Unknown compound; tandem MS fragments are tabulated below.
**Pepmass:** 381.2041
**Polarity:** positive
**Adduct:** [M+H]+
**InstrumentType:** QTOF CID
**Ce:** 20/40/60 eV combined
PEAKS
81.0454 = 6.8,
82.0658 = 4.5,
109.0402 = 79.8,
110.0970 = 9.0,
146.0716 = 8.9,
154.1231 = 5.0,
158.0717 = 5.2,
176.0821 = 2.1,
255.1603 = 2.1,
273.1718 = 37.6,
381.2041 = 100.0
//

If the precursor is [M+H]+, then M = 381.2041 - 1.0073 = 380.1968 Da.
Mass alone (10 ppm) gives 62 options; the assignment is C20H24N6O2, error +2.0 ppm, RDBE 12.
Peak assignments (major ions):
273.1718 C15H21N4O+, loss of C5H4N2O
158.0717 C9H8N3+, loss of C11H17N3O2
154.1231 C9H16NO+, loss of C11H9N5O
146.0716 C8H8N3+, loss of C12H17N3O2
110.0970 C7H12N+, loss of C13H13N5O2
109.0402 C5H5N2O+, loss of C15H20N4O
81.0454 C4H5N2+, loss of C16H20N4O2
Substructures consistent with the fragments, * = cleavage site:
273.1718 *N1CCC(C2OCCC2Nc2ccc(C#N)cn2)CC1
158.0717 *CCC(*)Nc1ccc(C#N)cn1
154.1231 *C1CCOC1C1CCN(*)CC1
146.0716 *CC(*)Nc1ccc(C#N)cn1
The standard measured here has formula C20H24N6O2 and structure Cc1nc(C(=O)N2CCC(C3OCCC3Nc3ccc(C#N)cn3)CC2)c[nH]1.
